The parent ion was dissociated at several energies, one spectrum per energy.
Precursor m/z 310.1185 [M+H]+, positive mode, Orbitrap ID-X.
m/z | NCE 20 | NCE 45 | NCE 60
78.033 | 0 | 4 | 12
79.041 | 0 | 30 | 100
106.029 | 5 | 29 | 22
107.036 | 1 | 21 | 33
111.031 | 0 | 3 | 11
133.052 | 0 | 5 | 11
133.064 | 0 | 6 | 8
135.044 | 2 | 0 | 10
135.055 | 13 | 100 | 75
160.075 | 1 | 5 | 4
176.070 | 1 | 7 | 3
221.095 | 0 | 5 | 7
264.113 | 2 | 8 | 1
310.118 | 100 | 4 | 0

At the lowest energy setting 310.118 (C17H16N3O3+) is the base peak; at the highest, 79.041 (C5H5N+) is.
{"formula": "C17H15N3O3", "smiles": "COc1ccc(-c2cc(CNC(=O)c3ccncc3)no2)cc1"}
